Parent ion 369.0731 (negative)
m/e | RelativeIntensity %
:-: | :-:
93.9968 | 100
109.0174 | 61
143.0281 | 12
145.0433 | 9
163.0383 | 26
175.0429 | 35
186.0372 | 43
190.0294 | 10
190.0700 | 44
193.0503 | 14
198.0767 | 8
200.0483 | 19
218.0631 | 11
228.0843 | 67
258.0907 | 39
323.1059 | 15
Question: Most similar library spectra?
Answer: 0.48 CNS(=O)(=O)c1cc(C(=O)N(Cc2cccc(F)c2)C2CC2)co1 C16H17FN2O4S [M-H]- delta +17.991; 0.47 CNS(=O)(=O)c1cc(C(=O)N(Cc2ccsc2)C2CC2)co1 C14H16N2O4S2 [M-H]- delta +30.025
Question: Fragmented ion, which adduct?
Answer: [M-H]-
Question: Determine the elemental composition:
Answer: C16H16F2N2O4S
Question: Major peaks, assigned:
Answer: 93.9968 CH4NO2S-
Question: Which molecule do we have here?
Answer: N-cyclopropyl-N-[(2,4-difluorophenyl)methyl]-5-(methylsulfamoyl)furan-3-carboxamide
Question: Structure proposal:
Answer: CNS(=O)(=O)c1cc(C(=O)N(Cc2ccc(F)cc2F)C2CC2)co1
Question: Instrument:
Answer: Bruker timsTOF Pro 2
Question: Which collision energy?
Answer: 40 eV
Question: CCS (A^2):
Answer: 188.4
